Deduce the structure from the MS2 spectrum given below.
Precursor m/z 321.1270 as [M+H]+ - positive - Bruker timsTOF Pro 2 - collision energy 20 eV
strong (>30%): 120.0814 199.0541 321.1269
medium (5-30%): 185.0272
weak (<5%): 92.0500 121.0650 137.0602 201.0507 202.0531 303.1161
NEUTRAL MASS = 320.1195
PRECURSOR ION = C16H21N2O3S+
FORMULA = C16H20N2O3S
GROUPS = methoxy, sulfonamide, benzene ring, pyridine
SMILES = CCC(NS(=O)(=O)c1ccc(OC)cc1C)c1ccccn1
